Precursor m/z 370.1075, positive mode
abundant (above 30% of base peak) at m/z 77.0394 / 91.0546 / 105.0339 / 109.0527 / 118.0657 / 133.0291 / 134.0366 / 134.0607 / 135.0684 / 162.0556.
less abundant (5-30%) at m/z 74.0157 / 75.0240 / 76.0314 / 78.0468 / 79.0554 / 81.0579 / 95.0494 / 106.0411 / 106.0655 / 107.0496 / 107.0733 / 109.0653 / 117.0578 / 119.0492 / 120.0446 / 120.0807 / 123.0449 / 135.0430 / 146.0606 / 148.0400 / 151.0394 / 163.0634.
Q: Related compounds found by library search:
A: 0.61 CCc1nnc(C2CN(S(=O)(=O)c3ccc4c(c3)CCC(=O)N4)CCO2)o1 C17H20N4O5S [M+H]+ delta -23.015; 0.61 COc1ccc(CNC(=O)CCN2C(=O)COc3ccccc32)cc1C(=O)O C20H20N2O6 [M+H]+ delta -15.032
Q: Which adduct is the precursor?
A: [M+H]+
Q: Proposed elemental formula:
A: C15H19N3O6S
Q: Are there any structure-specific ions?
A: 105.0339 = benzoyl, 77.0394 = phenyl
Q: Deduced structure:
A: COc1ccc(S(=O)(=O)NC2CC(=O)N(C)C2=O)cc1C(=O)N(C)C
Q: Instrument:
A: Bruker timsTOF Pro 2
Q: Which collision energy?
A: 60 eV
Q: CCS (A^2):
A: 180.8
